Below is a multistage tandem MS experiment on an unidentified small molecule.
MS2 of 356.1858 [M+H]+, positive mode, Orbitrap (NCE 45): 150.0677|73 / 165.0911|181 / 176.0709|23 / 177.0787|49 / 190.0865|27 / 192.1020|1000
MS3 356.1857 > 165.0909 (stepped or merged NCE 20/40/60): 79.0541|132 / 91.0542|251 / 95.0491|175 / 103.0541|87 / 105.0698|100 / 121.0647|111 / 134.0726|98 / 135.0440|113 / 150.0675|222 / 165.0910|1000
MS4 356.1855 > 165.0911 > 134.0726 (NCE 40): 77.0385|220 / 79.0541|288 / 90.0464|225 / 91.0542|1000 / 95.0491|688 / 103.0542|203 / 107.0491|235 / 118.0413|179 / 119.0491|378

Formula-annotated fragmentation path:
C21H26NO4+ -(C11H13NO2)-> C10H13O2+ -(CH3O)-> C9H10O+
FORMULA: C21H25NO4
CLASS: Alkaloids and derivatives > Protoberberine alkaloids and derivatives
SMILES: COc1cc2c(cc1OC)C1Cc3ccc(OC)c(OC)c3CN1CC2
NAME: Rotundine
REPORTED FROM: Corydalis cava, Stephania venosa, Corydalis yanhusuo, among others
